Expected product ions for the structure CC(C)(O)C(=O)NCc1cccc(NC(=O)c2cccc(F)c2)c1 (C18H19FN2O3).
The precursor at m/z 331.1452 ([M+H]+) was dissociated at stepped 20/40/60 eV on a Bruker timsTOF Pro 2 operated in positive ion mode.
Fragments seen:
77.039 = 3
95.030 = 9
104.050 = 3
123.025 = 22
132.045 = 45
165.071 = 4
183.061 = 3
185.071 = 3
210.072 = 7
227.075 = 4
228.083 = 100
245.109 = 5
285.141 = 2
313.136 = 6
Ion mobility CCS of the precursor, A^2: 178.6
